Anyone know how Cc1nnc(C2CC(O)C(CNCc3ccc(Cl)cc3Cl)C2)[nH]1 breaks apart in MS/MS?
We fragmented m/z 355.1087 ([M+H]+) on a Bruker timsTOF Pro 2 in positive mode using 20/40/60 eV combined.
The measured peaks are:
big peaks [above 30% of base peak]: [158.977 355.110]
mid-size peaks [5-30%]: [123.000 134.072 162.103 337.099]
small peaks [below 5%]: [147.080 188.003]
Collision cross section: 189.6
